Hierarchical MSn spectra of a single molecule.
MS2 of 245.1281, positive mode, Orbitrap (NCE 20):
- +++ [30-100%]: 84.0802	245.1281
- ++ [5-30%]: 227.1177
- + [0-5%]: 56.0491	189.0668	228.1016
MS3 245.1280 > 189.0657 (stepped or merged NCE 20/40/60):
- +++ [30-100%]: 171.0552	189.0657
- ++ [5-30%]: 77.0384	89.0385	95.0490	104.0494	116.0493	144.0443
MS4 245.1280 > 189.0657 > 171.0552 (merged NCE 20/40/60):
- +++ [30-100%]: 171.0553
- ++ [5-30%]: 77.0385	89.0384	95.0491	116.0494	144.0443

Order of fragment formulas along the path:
C14H17N2O2+ -(C4H8)-> C10H9N2O2+ -(H2O)-> C10H7N2O+
1. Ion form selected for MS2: [M+H]+
2. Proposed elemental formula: C14H16N2O2
3. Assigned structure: O=C(O)c1ccc2[nH]cc(C3CCNCC3)c2c1
